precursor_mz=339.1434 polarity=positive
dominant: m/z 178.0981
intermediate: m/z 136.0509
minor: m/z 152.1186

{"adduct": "[M+H]+", "formula": "C16H17F3N4O", "fragments": "178.0981 C9H12N3O+; 136.0509 C6H6N3O+", "rdbe": "9", "smiles": "Cn1nc2c(c1NC(=O)Cc1cccc(C(F)(F)F)n1)CCCC2", "instrument": "Bruker timsTOF Pro 2", "collision_energy": "40 eV", "ccs": "174.8"}
